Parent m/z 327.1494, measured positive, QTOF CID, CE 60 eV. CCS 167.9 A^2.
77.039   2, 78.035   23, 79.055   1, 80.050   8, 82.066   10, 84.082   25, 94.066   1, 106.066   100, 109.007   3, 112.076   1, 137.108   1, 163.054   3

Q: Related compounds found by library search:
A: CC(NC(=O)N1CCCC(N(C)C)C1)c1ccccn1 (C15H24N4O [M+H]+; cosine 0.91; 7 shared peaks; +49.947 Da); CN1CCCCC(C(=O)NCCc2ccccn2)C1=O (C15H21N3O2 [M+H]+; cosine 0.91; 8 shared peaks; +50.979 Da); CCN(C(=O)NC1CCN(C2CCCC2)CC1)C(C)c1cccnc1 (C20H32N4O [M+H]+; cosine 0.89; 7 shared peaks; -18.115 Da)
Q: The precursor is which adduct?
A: [M+H]+
Q: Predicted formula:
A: C14H22N4O3S
Q: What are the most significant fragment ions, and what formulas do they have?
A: 106.066 C7H8N+; 84.082 C5H10N+; 82.066 C5H8N+; 80.050 C5H6N+; 78.035 C5H4N+
Q: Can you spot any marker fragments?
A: 84.082 = tetrahydropyridinium (piperidine type)
Q: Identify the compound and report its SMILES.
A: CC(c1ccccn1)N(C)C(=O)C1CCN(S(N)(=O)=O)CC1
